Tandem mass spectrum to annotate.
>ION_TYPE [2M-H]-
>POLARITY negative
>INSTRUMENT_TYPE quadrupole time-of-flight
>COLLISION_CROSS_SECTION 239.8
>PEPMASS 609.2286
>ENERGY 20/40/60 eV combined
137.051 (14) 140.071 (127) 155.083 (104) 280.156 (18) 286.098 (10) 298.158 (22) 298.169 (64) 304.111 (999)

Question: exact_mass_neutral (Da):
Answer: 305.1176
Question: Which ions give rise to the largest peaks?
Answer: 140.071 C7H10NO2-
Question: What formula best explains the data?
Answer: C15H16FN3O3
Question: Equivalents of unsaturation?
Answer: 9
Question: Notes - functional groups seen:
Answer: carboxylic acid, tertiary amine, benzene ring, piperidine, aryl fluoride
Question: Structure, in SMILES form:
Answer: O=C(O)C1CCCN(Cc2nc(-c3ccc(F)cc3)no2)C1
